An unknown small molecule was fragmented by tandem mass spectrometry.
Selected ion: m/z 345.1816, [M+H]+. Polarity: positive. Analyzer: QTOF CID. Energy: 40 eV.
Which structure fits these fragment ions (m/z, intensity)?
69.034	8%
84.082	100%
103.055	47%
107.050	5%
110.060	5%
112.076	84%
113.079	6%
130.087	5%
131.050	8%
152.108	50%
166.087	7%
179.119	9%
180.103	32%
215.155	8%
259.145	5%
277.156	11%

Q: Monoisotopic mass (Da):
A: 344.1736
Q: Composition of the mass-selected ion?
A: C19H25N2O4+
Q: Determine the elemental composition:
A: C19H24N2O4
Q: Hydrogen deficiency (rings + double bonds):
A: 9
Q: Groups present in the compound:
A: carboxylic acid, amide, benzene ring, piperidine
Q: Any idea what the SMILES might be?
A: O=C(NCC(C(=O)O)c1ccccc1)C1CCCN(C(=O)C2CC2)C1
